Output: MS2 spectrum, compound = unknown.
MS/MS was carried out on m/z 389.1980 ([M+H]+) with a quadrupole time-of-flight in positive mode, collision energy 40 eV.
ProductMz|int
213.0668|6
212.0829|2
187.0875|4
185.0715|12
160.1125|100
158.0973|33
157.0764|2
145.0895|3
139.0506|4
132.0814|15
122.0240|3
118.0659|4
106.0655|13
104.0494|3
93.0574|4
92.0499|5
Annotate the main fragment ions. 160.1125 C11H14N+, 158.0973 C11H12N+, 132.0814 C9H10N+. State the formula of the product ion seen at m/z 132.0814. C9H10N+. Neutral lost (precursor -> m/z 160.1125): C12H11N3O2. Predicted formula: C23H24N4O2. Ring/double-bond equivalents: 14. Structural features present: amide, aniline nitrogen, benzene ring, pyridine, piperidine. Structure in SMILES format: O=C(NC1CCN(c2ccccc2)CC1)c1ncccc1OCc1ccncc1. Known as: N-(1-phenylpiperidin-4-yl)-3-[(pyridin-4-yl)methoxy]pyridine-2-carboxamide.
